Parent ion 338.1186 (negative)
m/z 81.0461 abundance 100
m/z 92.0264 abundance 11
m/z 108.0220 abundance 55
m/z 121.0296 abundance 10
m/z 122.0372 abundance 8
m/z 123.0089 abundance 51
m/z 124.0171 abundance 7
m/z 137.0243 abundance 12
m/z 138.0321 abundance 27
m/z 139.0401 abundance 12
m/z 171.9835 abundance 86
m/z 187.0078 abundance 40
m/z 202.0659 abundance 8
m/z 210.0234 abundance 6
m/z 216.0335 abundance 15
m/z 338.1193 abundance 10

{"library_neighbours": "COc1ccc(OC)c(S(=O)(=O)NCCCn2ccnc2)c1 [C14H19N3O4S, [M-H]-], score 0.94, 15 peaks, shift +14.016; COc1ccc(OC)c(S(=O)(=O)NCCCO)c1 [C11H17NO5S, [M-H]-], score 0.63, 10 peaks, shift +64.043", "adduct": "[M-H]-", "formula": "C15H21N3O4S", "smiles": "COc1ccc(OC)c(S(=O)(=O)NCCCn2ccnc2C)c1", "instrument": "Bruker timsTOF Pro 2", "collision_energy": "40 eV", "ccs": "180.7"}
